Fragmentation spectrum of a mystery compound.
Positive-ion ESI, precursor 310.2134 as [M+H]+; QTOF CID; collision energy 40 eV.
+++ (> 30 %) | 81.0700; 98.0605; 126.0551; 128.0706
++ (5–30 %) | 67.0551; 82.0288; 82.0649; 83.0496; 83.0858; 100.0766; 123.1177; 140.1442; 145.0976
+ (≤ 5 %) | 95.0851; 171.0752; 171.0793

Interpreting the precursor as [M+H]+ gives M = 310.2134 - 1.0073, i.e. 309.2061 Da.
Candidates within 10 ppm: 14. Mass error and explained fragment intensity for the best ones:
C9H27N9OS +0.6 ppm, 73%
C16H27N3O3 +2.9 ppm, 99%
C10H28N7O2P +6.2 ppm, 72%
C9H24FN9O2 +7.8 ppm, 72%
C11H25F2N7O -8.9 ppm, 72%
Most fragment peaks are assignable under C16H27N3O3, so it is kept (+2.9 ppm, RDBE 5).
Fragment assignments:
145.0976 C6H13N2O2+, loss of C10H15NO
140.1442 C9H18N+, loss of C7H10N2O3
128.0706 C6H10NO2+, loss of C10H18N2O
126.0551 C6H8NO2+, loss of C10H20N2O
100.0766 C5H10NO+, loss of C11H18N2O2
98.0605 C5H8NO+, loss of C11H20N2O2
83.0496 C5H7O+, loss of C11H21N3O2
82.0288 C4H4NO+, loss of C12H24N2O2
81.0700 C6H9+, loss of C10H19N3O3
These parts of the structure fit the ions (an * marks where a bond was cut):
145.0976 *NCC1CCC(C(N)=O)O1
140.1442 *NC1CC1C1CCCCC1
128.0706 *CC1CCC(C(N)=O)O1
126.0551 *CC1CCC(C(N)=O)O1
The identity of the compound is C1(C2CC2NC(=O)NCC2CCC(C(N)=O)O2)CCCCC1, formula C16H27N3O3.
